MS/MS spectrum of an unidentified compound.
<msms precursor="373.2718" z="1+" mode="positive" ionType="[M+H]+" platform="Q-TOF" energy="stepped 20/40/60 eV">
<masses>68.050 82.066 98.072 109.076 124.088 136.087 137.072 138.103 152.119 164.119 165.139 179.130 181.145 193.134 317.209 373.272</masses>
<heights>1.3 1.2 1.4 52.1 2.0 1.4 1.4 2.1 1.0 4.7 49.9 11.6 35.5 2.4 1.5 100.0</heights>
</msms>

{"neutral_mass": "372.2638", "precursor_ion": "C20H33N6O+", "fragments": "181.145 C9H17N4+, 179.130 C9H15N4+, 165.139 C10H17N2+, 164.119 C9H14N3+, 109.076 C6H9N2+", "formula": "C20H32N6O", "rdbe": "8", "groups": "amide; piperidine; pyrazole", "smiles": "CCc1nc(C2CCN(C(=O)Cc3c(C)nn(CC(C)C)c3C)CC2)n[nH]1"}
